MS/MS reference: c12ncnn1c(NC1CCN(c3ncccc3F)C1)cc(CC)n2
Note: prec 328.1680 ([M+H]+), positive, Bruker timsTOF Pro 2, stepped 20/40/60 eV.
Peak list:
328.1689 999
165.0828 908
96.0247 362
150.0592 187
123.0360 128
164.0937 113
137.0521 112
149.0650 99
Collision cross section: 176.0
